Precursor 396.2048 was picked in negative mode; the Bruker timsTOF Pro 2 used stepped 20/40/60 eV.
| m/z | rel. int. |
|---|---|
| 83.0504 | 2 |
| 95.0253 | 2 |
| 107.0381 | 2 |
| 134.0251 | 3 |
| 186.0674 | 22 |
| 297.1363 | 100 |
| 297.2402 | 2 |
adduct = [M-H]-
formula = C21H27N5O3
precursor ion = C21H26N5O3-
fragments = 297.1363 C16H17N4O2-, 186.0674 C10H8N3O-
name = N1-(2-methylpropyl)-N3-[4-(pyrimidin-2-yloxy)phenyl]piperidine-1,3-dicarboxamide
smiles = CC(C)CNC(=O)N1CCCC(C(=O)Nc2ccc(Oc3ncccn3)cc2)C1
